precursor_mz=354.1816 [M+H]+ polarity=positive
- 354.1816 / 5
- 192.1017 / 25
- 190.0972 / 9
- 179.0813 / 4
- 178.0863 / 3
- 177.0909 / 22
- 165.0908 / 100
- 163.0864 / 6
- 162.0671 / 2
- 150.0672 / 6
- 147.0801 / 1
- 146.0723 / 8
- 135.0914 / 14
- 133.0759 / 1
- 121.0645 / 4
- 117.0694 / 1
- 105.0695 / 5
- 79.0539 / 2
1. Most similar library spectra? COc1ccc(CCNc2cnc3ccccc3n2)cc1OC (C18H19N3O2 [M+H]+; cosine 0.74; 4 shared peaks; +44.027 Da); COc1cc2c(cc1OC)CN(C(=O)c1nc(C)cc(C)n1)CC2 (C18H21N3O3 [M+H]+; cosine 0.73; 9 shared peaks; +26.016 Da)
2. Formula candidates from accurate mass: C20H23N3O3 (+1.1 ppm), C18H25F2N3S (+1.7 ppm), C8H23F4N9S (+2.8 ppm), C12H27N5O5S (+2.9 ppm), C14H24N7O2P (+4.0 ppm); 23 CHNOPSFCl formulas within 5 ppm
3. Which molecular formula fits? C20H23N3O3
4. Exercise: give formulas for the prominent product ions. 192.1017 C11H14NO2+; 190.0972 C10H12N3O+; 177.0909 C11H13O2+; 165.0908 C10H13O2+; 163.0864 C9H11N2O+; 135.0914 C8H11N2+; 121.0645 C8H9O+; 105.0695 C8H9+
5. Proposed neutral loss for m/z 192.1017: C9H10N2O
6. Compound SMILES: COc1cc2c(cc1OC)CN(C(=O)c1cc3c(nn1)CCCC3)CC2
7. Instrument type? Orbitrap ID-X
8. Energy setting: 45% (normalized)
